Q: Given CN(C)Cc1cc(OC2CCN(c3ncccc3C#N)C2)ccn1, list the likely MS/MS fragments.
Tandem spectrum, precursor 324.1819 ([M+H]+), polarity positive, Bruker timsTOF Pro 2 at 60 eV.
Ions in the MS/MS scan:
76.020   8 = C5H2N+, 78.035   6 = C5H4N+, 96.046   19 = C5H6NO+, 103.030   100 = C6H3N2+, 105.046   7 = C6H5N2+, 108.045   7 = C6H6NO+, 120.057   8 = C6H6N3+, 128.050   8 = C9H6N+, 144.057   15 = C8H6N3+, 145.077   16 = C9H9N2+, 155.061   48 = C10H7N2+, 156.059   17, 157.064   28, 170.072   11 = C10H8N3+, 172.088   20 = C10H10N3+
